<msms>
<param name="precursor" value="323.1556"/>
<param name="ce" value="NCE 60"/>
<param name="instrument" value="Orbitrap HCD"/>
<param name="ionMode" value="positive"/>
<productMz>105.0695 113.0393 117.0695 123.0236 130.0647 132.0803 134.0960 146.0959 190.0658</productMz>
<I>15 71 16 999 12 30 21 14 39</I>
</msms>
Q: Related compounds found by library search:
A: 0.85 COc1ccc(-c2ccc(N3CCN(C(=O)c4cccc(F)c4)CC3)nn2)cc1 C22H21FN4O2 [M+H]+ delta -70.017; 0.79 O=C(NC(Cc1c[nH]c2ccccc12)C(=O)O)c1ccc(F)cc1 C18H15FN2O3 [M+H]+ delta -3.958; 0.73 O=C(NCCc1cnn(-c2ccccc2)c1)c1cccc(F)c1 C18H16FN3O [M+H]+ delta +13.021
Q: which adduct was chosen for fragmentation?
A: [M+H]+
Q: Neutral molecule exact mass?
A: 322.1481
Q: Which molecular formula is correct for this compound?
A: C20H19FN2O
Q: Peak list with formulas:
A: 190.0658 C11H9FNO+; 132.0803 C9H10N+; 123.0236 C7H4FO+
Q: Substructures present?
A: amide, tertiary amine, benzene ring, aryl fluoride, alkyne
Q: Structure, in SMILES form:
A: O=C(NCC#CCN1CCc2ccccc2C1)c1cccc(F)c1
